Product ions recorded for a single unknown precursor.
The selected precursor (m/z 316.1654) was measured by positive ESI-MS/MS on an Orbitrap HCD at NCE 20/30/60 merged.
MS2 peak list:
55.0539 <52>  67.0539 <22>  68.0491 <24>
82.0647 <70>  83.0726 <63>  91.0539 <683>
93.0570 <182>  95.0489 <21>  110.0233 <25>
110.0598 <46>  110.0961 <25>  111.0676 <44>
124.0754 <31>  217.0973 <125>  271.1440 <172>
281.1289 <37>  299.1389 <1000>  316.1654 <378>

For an [M+H]+ ion, the uncharged species has mass 316.1654 - 1.0073 = 315.1581 Da.
My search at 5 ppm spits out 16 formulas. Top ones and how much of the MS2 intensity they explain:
C17H21N3O3 -0.5 ppm, 99%
C12H22ClN7O +2.2 ppm, 99%
C10H21N9OS -2.7 ppm, 99%
Candidate C17H21N3O3 preferred (-0.5 ppm, RDBE 9); candidates such as C12H22ClN7O achieve the same coverage only with more heteroatom kinds.
Fragment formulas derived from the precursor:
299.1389 C17H19N2O3+, loss of ammonia (H3N)
271.1440 C16H19N2O2+, loss of formamide (or NH3 + CO) (CH3NO)
217.0973 C12H13N2O2+, loss of C5H9NO
93.0570 C6H7N+, loss of C11H15N2O3
91.0539 C7H7+, loss of C10H15N3O3; benzyl/tropylium
83.0726 C5H9N+, loss of C12H13N2O3
82.0647 C5H8N+, loss of C12H14N2O3
Proposed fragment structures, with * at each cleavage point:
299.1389 *C(=O)C1CCN(C2CC(=O)N(Cc3ccccc3)C2=O)CC1
271.1440 *C1CCN(C2CC(=O)N(Cc3ccccc3)C2=O)CC1
91.0539 *Cc1ccccc1
83.0726 *C1CCN(*)CC1
Confirmed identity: 1-(1-benzyl-2,5-dioxopyrrolidin-3-yl)piperidine-4-carboxamide, C17H21N3O3, NC(=O)C1CCN(C2CC(=O)N(Cc3ccccc3)C2=O)CC1
